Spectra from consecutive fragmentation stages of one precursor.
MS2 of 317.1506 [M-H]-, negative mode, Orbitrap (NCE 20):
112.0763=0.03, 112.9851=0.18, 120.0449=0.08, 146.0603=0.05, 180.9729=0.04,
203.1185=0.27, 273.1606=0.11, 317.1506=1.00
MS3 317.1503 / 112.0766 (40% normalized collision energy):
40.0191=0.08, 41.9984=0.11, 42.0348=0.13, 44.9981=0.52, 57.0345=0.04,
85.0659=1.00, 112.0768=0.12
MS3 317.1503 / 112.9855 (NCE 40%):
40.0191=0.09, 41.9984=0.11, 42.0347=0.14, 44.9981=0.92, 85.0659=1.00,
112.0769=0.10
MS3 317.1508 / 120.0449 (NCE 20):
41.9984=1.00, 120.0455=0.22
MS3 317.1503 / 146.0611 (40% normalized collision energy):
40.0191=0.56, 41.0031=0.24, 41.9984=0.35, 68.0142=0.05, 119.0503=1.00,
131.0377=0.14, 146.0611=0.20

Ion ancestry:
C17H21N2O4-, minus C11H11NO3 gives C6H10NO-
C17H21N2O4-, minus C10H15NO3 gives C7H6NO-
C17H21N2O4-, minus C8H13NO3 gives C9H8NO-
Question: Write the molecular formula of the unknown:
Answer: C17H22N2O4
Question: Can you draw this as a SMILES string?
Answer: CC(C)C(=O)N1CCCN(C(=O)c2cccc(C(=O)O)c2)CC1
